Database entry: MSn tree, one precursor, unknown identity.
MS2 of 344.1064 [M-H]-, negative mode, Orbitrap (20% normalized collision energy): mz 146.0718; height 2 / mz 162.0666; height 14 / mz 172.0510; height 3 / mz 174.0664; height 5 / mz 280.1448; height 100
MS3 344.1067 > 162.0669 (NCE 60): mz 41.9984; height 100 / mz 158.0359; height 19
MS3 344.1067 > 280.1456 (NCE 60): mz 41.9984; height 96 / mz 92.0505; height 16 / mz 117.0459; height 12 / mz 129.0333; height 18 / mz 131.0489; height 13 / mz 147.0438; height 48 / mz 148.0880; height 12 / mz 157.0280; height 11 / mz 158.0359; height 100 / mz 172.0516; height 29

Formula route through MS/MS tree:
C17H18N3O3S- -(O2S)-> C17H18N3O-
1. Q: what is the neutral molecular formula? C17H19N3O3S
2. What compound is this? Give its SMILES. CC(C(=O)Nc1ccc2c(c1)N(C)S(=O)(=O)N2C)c1ccccc1
